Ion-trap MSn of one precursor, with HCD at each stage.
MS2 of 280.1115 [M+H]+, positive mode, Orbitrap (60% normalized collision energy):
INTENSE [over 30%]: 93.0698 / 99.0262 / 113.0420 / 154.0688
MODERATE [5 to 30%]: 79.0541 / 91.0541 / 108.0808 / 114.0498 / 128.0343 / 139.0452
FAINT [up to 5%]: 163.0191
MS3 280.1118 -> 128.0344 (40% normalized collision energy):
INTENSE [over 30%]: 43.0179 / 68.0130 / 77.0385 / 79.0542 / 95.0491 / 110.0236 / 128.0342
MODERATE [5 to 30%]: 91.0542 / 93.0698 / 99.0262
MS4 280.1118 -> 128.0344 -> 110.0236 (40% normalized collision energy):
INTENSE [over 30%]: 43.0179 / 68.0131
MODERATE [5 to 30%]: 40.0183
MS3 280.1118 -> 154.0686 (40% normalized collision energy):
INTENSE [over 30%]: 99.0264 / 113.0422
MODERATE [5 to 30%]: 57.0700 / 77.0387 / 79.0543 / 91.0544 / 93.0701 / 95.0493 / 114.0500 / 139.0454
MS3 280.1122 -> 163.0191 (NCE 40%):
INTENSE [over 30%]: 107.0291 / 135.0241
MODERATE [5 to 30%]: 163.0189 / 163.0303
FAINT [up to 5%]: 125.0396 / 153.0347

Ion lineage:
C13H18N3O2S+ -(C5H6N2O2)-> C8H12NS+
C13H18N3O2S+ -(C6H13O2)-> C7H5N3S+
{"formula": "C13H17N3O2S", "smiles": "Cc1ocnc1C(=O)NCc1nc(C(C)(C)C)cs1"}
